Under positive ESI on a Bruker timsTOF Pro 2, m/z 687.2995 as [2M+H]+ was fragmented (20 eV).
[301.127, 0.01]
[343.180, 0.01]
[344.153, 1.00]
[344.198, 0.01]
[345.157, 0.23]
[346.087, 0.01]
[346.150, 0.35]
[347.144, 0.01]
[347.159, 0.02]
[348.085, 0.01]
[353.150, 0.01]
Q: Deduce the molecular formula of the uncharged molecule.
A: C19H22ClN3O
